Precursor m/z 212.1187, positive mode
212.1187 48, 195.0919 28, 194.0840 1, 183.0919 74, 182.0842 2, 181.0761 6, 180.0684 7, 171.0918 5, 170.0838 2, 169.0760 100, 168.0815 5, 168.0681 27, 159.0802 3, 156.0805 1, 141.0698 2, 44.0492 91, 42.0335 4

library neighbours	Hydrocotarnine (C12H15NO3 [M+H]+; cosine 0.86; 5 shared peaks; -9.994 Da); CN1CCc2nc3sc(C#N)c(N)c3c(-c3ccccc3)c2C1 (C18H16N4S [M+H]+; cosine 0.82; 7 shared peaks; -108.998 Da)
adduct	[M+H]+
formula	C13H13N3
precursor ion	C13H14N3+
fragments	195.0919 C13H11N2+, 183.0919 C12H11N2+, 181.0761 C12H9N2+, 180.0684 C12H8N2+, 169.0760 C11H9N2+, 168.0815 C12H10N+, 168.0681 C11H8N2+, 44.0492 C2H6N+
groups	secondary amine, benzene ring, piperidine
smiles	c1cnc2cc3c(cc2n1)C1CNCC3C1
name	Varenicline
instrument	Orbitrap ID-X
collision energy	NCE 45
